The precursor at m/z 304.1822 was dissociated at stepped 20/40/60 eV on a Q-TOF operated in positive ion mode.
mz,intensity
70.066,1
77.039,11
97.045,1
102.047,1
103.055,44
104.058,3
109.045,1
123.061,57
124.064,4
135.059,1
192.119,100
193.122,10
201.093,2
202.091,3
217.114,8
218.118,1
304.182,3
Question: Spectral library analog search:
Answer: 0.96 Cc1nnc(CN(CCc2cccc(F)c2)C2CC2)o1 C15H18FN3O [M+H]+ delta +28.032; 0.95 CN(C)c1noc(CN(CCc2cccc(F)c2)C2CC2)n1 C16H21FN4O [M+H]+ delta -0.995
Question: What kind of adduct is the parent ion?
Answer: [M+H]+
Question: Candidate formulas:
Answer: C17H22FN3O (+0.8 ppm), C19H26ClN (-1.5 ppm), C12H25N5O2S (+6.7 ppm); 15 CHNOPSFCl formulas within 10 ppm
Question: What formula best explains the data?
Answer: C17H22FN3O
Question: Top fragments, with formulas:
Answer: 192.119 C12H15FN+, 123.061 C8H8F+, 103.055 C8H7+, 77.039 C6H5+
Question: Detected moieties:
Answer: tertiary amine; benzene ring; aryl fluoride
Question: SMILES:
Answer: CC(C)c1nnc(CN(CCc2cccc(F)c2)C2CC2)o1
